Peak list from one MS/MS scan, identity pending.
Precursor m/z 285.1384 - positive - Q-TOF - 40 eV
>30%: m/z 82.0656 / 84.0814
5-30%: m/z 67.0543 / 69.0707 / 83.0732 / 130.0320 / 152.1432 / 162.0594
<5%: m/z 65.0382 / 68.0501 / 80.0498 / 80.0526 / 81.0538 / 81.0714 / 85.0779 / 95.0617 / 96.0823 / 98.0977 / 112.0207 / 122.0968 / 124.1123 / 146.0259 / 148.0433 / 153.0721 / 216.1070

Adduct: [M+H]+
Formula: C12H20N4O2S
Smiles: O=S(=O)(CCC1CC1)N1CCCC(n2ccnn2)C1
Name: 1-(2-cyclopropylethanesulfonyl)-3-(1H-1,2,3-triazol-1-yl)piperidine
